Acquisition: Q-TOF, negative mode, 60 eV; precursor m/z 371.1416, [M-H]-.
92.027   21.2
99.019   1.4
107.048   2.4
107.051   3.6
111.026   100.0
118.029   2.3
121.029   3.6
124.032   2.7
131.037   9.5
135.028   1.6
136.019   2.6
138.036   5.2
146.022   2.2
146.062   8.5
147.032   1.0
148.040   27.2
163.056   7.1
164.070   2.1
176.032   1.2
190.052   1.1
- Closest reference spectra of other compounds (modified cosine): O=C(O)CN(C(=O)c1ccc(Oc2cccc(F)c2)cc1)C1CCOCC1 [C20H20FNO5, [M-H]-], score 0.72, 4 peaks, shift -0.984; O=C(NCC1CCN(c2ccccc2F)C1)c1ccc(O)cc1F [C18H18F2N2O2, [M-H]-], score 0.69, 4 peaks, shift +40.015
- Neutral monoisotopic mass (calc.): 372.1485
- Candidate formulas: C20H21FN2O4 (+0.9 ppm), C15H30ClO6P (+5.4 ppm), C14H28O9S (+9.3 ppm); 99 CHNOPSFCl formulas within 10 ppm
- Assigned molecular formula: C20H21FN2O4
- Any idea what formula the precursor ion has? C20H20FN2O4-
- Structure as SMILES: N(CC(=O)NC1CCCOc2c(F)cccc21)C(=O)c1cccc(OC)c1
